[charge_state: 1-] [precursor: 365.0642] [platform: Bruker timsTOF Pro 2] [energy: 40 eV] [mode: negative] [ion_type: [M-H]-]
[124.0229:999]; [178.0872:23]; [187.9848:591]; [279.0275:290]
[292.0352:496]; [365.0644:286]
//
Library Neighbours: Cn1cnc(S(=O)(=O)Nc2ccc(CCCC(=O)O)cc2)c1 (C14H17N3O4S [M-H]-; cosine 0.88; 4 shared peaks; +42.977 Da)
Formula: C16H18N2O4S2
Smiles: CC(Cc1ccc(NS(=O)(=O)c2cnc(C3CC3)s2)cc1)C(=O)O
Name: 3-[4-(2-cyclopropyl-1,3-thiazole-5-sulfonamido)phenyl]-2-methylpropanoic acid
